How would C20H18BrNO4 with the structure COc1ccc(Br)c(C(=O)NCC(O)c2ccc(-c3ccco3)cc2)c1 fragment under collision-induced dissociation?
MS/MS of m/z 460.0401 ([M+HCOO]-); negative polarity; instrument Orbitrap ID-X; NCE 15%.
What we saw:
- Abundant, 30-100%: 414.0323 44.9976
- Less abundant, 5-30%: 228.0648 78.9180
- Low abundance, 0-5%: 46.0051
